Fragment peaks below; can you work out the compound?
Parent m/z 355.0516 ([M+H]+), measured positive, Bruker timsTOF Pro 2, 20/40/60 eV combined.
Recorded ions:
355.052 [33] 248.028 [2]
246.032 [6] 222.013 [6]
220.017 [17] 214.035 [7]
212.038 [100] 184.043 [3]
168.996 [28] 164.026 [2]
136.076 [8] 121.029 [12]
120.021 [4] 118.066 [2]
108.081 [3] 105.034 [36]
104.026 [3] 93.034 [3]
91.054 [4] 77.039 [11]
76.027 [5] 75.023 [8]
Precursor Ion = C15H16ClN2O4S+
Diagnostic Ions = 105.034 = benzoyl, 77.039 = phenyl
Formula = C15H15ClN2O4S
Rdbe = 9
Groups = amide; phenol; sulfonamide; benzene ring; aryl chloride
Name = N-(3-chloro-2-hydroxyphenyl)-3-(ethylsulfamoyl)benzamide
Smiles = CCNS(=O)(=O)c1cccc(C(=O)Nc2cccc(Cl)c2O)c1
